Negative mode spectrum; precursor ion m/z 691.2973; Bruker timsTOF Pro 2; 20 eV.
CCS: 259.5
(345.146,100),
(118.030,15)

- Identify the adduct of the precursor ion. [2M-H]-
- Formula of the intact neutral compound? C18H22N2O5
- Name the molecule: 3-[2-(2-cyanophenoxy)-N-[(oxolan-2-yl)methyl]propanamido]propanoic acid
- Structure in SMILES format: CC(Oc1ccccc1C#N)C(=O)N(CCC(=O)O)CC1CCCO1
